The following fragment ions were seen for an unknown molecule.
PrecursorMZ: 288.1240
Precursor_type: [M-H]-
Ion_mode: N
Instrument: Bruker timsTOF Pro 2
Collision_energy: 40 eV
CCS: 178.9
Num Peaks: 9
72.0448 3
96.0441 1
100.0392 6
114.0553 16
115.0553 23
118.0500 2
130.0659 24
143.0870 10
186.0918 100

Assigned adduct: [M-H]-. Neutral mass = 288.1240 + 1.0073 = 289.1313 Da.
Tolerance 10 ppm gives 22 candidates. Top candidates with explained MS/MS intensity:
C16H19NO4 -0.5 ppm, 100%
C10H20N5O3P +3.1 ppm, 100%
C12H15N7O2 +8.8 ppm, 100%
Tie-break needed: C16H19NO4 = C12H15N7O2 on fragment coverage. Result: C16H19NO4 (-0.5 ppm, RDBE 8).
Diagnostic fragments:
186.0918 C12H12NO-, loss of C4H6O3
143.0870 C11H11-, loss of C5H7NO4
130.0659 C9H8N-, loss of C7H10O4
115.0553 C9H7-, loss of C7H11NO4
114.0553 C5H8NO2-, loss of C11H10O2
ID: CC(O)(CNC(=O)C1CC12CCc1ccccc12)C(=O)O  FORMULA: C16H19NO4
